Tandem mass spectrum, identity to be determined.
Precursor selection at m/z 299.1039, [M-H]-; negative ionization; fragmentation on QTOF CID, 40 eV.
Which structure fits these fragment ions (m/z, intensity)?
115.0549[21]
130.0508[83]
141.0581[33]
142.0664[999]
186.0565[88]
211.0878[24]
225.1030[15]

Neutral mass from [M-H]-: 299.1039 + 1.0073 = 300.1112 Da.
Candidates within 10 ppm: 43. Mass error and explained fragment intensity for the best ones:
C16H16N2O4 +0.6 ppm, 100%
C9H16N8O2S -1.7 ppm, 100%
C10H17N6O3P +4.0 ppm, 100%
Candidate C16H16N2O4 preferred (+0.6 ppm, RDBE 10); candidates such as C9H16N8O2S achieve the same coverage only with more heteroatom kinds.
Which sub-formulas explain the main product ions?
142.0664 C10H8N-, loss of C6H7NO4
141.0581 C10H7N-, loss of C6H8NO4
130.0508 C5H8NO3-, loss of C11H7NO
These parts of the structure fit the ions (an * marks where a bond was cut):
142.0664 *c1ccc(-c2ccccc2)[nH]1
141.0581 *c1ccc(-c2ccccc2)[nH]1
130.0508 *N1CCOCC1C(=O)O
It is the C16H16N2O4 compound drawn as O=C(O)C1COCCN1C(=O)c1ccc(-c2ccccc2)[nH]1.
